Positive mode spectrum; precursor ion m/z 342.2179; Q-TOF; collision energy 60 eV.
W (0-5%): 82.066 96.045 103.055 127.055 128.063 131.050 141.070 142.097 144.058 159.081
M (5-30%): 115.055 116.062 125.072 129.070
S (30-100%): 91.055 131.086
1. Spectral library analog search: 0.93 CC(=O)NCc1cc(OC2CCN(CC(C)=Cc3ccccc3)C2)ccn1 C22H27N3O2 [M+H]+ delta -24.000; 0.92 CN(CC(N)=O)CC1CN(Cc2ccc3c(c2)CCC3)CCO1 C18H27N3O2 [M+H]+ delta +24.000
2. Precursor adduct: [M+H]+
3. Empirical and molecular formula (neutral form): C20H27N3O2
4. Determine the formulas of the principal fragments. 141.070 C11H9+; 131.086 C10H11+; 129.070 C10H9+; 125.072 C6H9N2O+; 116.062 C9H8+; 115.055 C9H7+; 103.055 C8H7+; 91.055 C7H7+
5. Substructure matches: amide; urea; benzene ring; piperidine
6. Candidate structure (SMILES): CC(C)N1C(=O)NC2CN(C(=O)c3ccccc3C3(C)CC3)CCC21
